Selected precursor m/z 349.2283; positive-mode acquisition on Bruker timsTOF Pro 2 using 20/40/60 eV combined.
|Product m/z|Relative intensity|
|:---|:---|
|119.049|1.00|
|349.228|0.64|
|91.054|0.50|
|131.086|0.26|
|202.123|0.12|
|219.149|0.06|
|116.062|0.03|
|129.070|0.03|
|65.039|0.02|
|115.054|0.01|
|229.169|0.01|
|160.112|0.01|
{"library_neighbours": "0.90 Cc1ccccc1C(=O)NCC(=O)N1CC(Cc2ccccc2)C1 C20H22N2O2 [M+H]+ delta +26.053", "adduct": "[M+H]+", "formula": "C23H28N2O", "precursor_ion": "C23H29N2O+", "smiles": "Cc1ccc(C(=O)N2CCC(NC3CCc4ccccc4C3)CC2)cc1"}
